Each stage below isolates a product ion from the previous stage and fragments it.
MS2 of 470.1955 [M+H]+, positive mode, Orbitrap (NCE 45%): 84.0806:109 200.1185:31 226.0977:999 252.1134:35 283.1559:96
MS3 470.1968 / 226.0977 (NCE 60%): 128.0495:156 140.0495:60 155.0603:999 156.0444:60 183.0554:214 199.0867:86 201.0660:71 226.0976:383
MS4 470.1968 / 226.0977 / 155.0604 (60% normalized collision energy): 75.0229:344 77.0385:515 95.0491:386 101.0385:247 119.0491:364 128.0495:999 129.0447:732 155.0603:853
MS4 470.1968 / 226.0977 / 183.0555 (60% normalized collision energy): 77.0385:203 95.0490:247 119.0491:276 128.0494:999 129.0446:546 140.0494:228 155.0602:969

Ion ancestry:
C24H29ClN5O3+, minus C11H17ClN2O2 gives C13H12N3O+, minus C3H5NO gives C10H7N2+
C24H29ClN5O3+, minus C11H17ClN2O2 gives C13H12N3O+, minus C2H5N gives C11H7N2O+
1. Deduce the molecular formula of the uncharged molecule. C24H28ClN5O3
2. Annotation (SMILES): COc1cc(OC)c(NC(=O)Nc2ccc3nc(N4CCN(C)CC4)cc(C)c3c2)cc1Cl
